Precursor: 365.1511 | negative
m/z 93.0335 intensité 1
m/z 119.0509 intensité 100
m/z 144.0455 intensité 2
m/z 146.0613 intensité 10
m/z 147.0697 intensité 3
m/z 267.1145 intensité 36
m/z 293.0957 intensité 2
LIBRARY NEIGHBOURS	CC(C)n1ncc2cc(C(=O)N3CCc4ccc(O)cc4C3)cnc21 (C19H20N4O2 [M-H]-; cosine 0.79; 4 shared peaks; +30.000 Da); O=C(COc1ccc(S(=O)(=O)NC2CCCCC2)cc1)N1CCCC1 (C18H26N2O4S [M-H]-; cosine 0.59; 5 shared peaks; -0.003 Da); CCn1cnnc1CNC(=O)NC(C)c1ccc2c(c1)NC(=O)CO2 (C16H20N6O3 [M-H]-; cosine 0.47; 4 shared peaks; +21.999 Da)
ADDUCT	[M-H]-
FORMULA	C21H22N2O4
FRAGMENTS	267.1145 C16H15N2O2-; 146.0613 C9H8NO-; 119.0509 C8H7O-
SMILES	O=C(Nc1cccc(C(=O)N2CCc3ccc(O)cc3C2)c1)C1CCCO1
INSTRUMENT	Bruker timsTOF Pro 2
COLLISION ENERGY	60 eV
CCS	184.7
